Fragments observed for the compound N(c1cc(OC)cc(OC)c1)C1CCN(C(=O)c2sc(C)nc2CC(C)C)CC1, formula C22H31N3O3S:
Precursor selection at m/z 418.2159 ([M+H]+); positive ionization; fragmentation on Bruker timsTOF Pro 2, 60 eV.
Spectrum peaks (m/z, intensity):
77.0389 (134, C6H5+), 79.0545 (283, C6H7+), 112.0221 (160, C5H6NS+), 113.0291 (109, C5H7NS+), 113.0425 (141), 123.0268 (500, C7H7S+), 140.0172 (272, C6H6NOS+), 140.0533 (537, C7H10NS+), 141.0371 (181), 154.0688 (175, C8H12NS+), 164.0531 (999, C9H10NS+), 182.0640 (581, C9H12NOS+)
